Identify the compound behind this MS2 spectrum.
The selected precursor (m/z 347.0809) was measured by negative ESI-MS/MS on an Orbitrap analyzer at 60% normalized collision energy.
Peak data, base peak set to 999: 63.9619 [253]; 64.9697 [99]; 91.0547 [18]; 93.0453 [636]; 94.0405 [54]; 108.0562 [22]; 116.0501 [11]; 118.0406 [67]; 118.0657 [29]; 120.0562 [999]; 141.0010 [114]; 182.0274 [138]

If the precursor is [M-H]-, then M = 347.0809 + 1.0073 = 348.0882 Da.
Considering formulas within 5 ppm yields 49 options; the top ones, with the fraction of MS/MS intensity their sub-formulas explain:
C16H9FN8O -0.5 ppm, 81%
C10H17ClN8O2S -0.6 ppm, 100%
C10H16F4N4O3S +0.7 ppm, 97%
C15H16N4O4S -3.0 ppm, 100%
C11H9F5N8 +3.3 ppm, 81%
Tied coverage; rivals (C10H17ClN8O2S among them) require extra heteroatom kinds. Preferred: C15H16N4O4S, -3.0 ppm, RDBE 10.
So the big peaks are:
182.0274 C8H8NO2S-, loss of C7H7N3O2
141.0010 C6H5O2S-, loss of C9H10N4O2
120.0562 C6H6N3-, loss of C9H9NO4S
118.0406 C6H4N3-, loss of C9H11NO4S
93.0453 C5H5N2-, loss of C10H10N2O4S
64.9697 HO2S-, loss of C15H14N4O2
63.9619 O2S-, loss of C15H15N4O2
Explained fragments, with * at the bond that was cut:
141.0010 *c1ccccc1S(*)(=O)=O
Verdict: O=C(O)c1ccccc1S(=O)(=O)N1CCN(c2cnccn2)CC1 (formula C15H16N4O4S).
